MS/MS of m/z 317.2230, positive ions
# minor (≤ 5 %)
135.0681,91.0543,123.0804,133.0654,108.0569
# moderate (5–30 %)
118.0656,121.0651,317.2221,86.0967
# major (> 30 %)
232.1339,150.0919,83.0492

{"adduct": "[M+H]+", "candidate_formulas": "C16H29FN2O3 (-1.6 ppm), C19H28N2O2 (+2.0 ppm), C14H26F2N6 (-9.4 ppm); 12 CHNOPSFCl formulas within 10 ppm", "formula": "C19H28N2O2", "fragments": "232.1339 C14H18NO2+, 150.0919 C9H12NO+, 121.0651 C8H9O+, 118.0656 C8H8N+, 83.0492 C5H7O+", "diagnostic_ions": "91.0543 = benzyl/tropylium", "rdbe": "7", "smiles": "COc1ccc(C(CNC(=O)C2CC2C)N2CCCCC2)cc1", "instrument": "Bruker timsTOF Pro 2", "collision_energy": "20/40/60 eV combined", "ccs": "180.5"}
